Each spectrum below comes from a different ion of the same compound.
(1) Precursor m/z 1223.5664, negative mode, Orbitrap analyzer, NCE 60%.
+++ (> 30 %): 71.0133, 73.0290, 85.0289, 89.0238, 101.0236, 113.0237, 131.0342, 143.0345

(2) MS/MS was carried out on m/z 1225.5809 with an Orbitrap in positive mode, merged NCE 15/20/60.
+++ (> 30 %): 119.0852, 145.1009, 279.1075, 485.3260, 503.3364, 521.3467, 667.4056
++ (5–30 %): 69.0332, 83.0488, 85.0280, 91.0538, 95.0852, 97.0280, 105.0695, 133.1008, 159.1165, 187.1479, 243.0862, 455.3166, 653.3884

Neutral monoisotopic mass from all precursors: 1224.5737 from 1223.5664 as [M-H]-, 1224.5736 from 1225.5809 as [M+H]+.
Question: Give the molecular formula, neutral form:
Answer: C57H92O28
Question: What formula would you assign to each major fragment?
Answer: from the [M-H]- precursor, 113.0237 C5H5O3-; 101.0236 C4H5O3-; 85.0289 C4H5O2-; 73.0290 C3H5O2-; 71.0133 C3H3O2-
Question: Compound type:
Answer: Prenol lipids / Terpene glycosides
Question: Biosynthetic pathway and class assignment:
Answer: Terpenoids / Triterpenoids / Oleanane triterpenoids
Question: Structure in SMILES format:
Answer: CC1OC(OC2C(OC(=O)C34CCC(C)(C)CC3C3=CCC5C6(C)CC(O)C(OC7OC(CO)C(O)C(O)C7O)C(CO)(CO)C6CCC5(C)C3(C)CC4O)OCC(O)C2O)C(O)C(O)C1OC1OCC(O)C(OC2OCC(O)(CO)C2O)C1O
Question: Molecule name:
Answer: Platycodin D
Question: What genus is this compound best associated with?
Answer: Platycodon
